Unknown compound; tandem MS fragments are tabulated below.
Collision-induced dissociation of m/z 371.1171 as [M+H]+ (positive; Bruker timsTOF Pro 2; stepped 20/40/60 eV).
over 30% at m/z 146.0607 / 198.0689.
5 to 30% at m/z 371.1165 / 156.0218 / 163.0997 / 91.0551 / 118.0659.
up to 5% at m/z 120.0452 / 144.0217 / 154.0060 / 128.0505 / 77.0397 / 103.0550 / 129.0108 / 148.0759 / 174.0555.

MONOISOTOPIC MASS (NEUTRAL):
370.1084
Can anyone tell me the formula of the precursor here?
C20H20ClN2O3+
Which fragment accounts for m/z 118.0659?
C8H8N+
Neutral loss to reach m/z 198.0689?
C10H7NO2
Do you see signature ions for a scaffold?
91.0551 = benzyl/tropylium
Neutral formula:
C20H19ClN2O3
Unsaturation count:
12
Give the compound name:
6-[2-(8-chloro-2-ethyl-3,4-dihydro-2H-1,4-benzoxazin-4-yl)-2-oxoethyl]-2,3-dihydro-1H-indol-2-one
Give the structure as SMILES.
CCC1CN(C(=O)Cc2ccc3c(c2)NC(=O)C3)c2cccc(Cl)c2O1
